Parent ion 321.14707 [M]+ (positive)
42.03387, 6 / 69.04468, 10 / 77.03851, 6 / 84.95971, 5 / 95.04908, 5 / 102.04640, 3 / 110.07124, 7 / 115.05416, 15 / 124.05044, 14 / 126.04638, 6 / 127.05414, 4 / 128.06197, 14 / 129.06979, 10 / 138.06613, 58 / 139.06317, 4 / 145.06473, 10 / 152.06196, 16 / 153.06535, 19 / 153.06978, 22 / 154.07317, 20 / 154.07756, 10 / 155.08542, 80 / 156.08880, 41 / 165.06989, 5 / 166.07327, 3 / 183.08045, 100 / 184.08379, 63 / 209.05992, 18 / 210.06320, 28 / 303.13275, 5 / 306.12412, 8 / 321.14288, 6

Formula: C19H19N3O2
Diagnostic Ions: 77.03851 = phenyl
Rdbe: 12
Groups: secondary amine, benzene ring, furan
Smiles: CNC(C)Cc1noc(-c2oc3c(ccc4ccccc43)c2C)n1
Instrument: Orbitrap ID-X, MSn scans merged into one pseudo-MS2
Collision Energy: NCE 20/30/40/60 merged
